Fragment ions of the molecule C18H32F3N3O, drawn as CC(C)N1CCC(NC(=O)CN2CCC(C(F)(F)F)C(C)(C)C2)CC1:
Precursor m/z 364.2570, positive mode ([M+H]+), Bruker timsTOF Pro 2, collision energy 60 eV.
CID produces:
**major (> 30 %)** 194.1156 [C9H15F3N+]
**moderate (5–30 %)** 126.1281 [C8H16N+] / 154.1038 / 174.1096 [C9H14F2N+]
**minor (≤ 5 %)** 84.0813 [C5H10N+] / 111.0616 / 125.0770 / 152.0690 [C6H9F3N+] / 166.0845 [C7H11F3N+]
Ion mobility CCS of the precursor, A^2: 186.7
